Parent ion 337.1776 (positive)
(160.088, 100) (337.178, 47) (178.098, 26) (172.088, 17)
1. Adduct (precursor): [M+H]+
2. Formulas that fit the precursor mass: C18H20N6O (+1.4 ppm), C16H25N4O2P (-3.5 ppm), C13H20F4N6 (+5.3 ppm), C15H30ClN2O2P (-9.0 ppm); 41 CHNOPSFCl formulas within 10 ppm
3. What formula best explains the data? C18H20N6O
4. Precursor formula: C18H21N6O+
5. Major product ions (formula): 178.098 C9H12N3O+, 172.088 C10H10N3+, 160.088 C9H10N3+
6. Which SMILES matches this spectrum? CN(C)C(=O)c1ccnc(NCc2cn(C)nc2-c2cccnc2)c1
7. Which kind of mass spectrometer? Bruker timsTOF Pro 2
8. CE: 20 eV
9. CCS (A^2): 176.2
